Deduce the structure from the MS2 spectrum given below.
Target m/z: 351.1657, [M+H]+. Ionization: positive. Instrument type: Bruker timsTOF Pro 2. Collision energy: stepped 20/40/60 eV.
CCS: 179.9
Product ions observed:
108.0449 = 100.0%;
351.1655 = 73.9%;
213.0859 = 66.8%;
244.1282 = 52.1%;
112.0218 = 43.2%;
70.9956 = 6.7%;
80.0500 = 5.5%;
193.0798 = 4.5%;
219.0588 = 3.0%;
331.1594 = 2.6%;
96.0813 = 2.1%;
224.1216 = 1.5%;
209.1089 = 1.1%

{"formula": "C17H23FN4OS", "smiles": "C1(F)CC(CN(C)C(=O)c2cc[nH]c2C)N(Cc2csc(C)n2)C1"}
